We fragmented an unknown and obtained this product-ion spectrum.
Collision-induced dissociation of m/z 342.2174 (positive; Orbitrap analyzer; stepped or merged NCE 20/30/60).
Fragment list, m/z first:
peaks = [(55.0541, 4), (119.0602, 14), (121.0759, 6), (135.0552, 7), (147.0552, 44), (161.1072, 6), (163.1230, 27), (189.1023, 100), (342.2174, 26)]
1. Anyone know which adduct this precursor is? [M+H]+
2. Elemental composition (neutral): C20H27N3O2
3. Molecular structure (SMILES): O=C(Nc1ccccc1N1CCCC1)NC1C2CCOC2C12CCC2
